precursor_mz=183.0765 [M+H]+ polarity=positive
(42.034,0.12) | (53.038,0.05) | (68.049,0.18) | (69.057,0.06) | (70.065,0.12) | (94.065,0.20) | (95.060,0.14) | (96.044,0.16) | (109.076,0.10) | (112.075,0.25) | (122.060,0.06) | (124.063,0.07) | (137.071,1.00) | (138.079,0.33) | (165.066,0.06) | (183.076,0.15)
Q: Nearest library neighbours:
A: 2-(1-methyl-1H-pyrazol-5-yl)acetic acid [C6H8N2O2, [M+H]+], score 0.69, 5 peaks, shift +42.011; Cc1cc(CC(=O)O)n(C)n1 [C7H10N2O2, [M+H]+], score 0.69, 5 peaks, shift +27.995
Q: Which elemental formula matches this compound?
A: C8H10N2O3
Q: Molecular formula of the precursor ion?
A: C8H11N2O3+
Q: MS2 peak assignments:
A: 138.079 C7H10N2O+; 137.071 C7H9N2O+; 124.063 C6H8N2O+; 109.076 C6H9N2+; 95.060 C5H7N2+
Q: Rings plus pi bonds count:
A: 5
Q: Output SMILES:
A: Cc1nc(=O)[nH]c(C)c1CC(=O)O
Q: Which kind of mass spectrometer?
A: Orbitrap ID-X
Q: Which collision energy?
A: NCE 45
